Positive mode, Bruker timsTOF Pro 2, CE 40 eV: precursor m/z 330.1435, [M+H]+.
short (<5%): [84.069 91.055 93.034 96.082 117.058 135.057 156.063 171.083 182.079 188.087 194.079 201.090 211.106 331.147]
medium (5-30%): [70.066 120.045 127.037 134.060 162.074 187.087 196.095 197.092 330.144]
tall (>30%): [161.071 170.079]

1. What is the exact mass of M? 329.1351
2. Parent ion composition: C15H19F3N3O2+
3. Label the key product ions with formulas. 196.095 C8H13F3NO+; 187.087 C11H11N2O+; 170.079 C6H11F3NO+; 161.071 C9H9N2O+; 127.037 C4H6F3O+
4. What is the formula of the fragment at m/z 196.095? C8H13F3NO+
5. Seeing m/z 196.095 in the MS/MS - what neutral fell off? C7H6N2O
6. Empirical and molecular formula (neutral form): C15H18F3N3O2
7. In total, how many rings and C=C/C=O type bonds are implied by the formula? 7
8. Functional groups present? tertiary amine; aniline nitrogen; benzene ring; piperazine; trifluoromethyl
9. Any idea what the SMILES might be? FC(F)(F)COCCN1CCN(c2nc3ccccc3o2)CC1
